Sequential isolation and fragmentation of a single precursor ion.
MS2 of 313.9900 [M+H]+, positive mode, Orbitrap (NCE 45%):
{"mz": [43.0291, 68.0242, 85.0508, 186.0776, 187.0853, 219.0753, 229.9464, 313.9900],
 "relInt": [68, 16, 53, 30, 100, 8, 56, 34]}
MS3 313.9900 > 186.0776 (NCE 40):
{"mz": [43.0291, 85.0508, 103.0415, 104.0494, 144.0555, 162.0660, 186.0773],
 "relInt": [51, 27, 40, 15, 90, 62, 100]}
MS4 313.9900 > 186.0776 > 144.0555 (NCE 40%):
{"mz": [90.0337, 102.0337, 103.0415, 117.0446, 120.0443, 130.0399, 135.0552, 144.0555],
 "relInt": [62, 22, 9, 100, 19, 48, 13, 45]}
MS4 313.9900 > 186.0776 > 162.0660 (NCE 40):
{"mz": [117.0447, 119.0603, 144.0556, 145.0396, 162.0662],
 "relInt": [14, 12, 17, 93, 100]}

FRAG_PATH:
C9H9IN5+ -(HI)-> C9H8N5+ -(CH2N2)-> C8H6N3+
{"formula": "C9H8IN5", "smiles": "n1c(N)nc(N)nc1-c1ccc(I)cc1"}
